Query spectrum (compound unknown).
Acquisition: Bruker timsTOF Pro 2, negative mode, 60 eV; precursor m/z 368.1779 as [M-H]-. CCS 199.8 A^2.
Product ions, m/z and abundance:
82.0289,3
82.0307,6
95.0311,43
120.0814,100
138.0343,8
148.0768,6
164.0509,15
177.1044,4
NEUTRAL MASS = 369.1853
PRECURSOR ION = C21H23FN3O2-
FRAGMENTS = 148.0768 C9H10NO-, 120.0814 C8H10N-, 95.0311 C6H4F-
FORMULA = C21H24FN3O2
RDBE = 11
GROUPS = amide; tertiary amine; benzene ring; piperazine; aryl fluoride
SMILES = Cc1ccc(NC(=O)CN2CCN(C(=O)c3ccc(F)cc3)CC2)cc1C
NAME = N-(3,4-dimethylphenyl)-2-[4-(4-fluorobenzoyl)piperazin-1-yl]acetamide
